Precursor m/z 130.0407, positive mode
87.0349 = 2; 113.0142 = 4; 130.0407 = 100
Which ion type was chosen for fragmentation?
[M+H]+
Possible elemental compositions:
C4H4FN3O (-3.2 ppm)
Formula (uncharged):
C4H4FN3O
Which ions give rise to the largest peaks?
113.0142 C4H2FN2O+
Assign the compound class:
Diazines / Pyrimidines and pyrimidine derivatives
Output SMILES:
Nc1[nH]c(=O)ncc1F
Name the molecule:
5-Fluorocytosine
Which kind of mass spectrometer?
Orbitrap ID-X
Energy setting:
NCE 20%
